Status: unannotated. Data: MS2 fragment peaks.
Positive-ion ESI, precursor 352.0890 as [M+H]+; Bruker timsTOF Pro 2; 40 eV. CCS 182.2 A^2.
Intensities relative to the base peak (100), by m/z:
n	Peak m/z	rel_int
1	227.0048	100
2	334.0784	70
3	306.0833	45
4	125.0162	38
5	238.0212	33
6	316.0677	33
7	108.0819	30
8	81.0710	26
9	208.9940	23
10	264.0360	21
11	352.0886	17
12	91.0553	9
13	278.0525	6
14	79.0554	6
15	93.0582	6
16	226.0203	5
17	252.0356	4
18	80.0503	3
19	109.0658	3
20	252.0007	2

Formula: C16H18ClN3O2S
Smiles: CC1CC(C(=O)O)CN(c2nnc(Cc3ccc(Cl)cc3)s2)C1
